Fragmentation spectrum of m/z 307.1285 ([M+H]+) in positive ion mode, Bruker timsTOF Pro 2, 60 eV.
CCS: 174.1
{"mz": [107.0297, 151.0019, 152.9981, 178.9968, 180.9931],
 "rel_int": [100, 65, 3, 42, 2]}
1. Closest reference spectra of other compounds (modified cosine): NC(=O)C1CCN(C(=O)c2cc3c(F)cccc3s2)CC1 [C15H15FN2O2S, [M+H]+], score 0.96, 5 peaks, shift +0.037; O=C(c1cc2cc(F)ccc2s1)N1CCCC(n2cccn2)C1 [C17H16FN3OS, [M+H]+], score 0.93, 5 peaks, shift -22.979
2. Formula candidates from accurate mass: C9H19N6O4P (+2.2 ppm), C16H19FN2OS (+3.3 ppm), C15H21ClF2O2 (+4.6 ppm), C13H15FN6O2 (-9.2 ppm); 41 CHNOPSFCl formulas within 10 ppm
3. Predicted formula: C16H19FN2OS
4. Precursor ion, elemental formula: C16H20FN2OS+
5. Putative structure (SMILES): NCCC1CCN(C(=O)c2cc3ccc(F)cc3s2)CC1
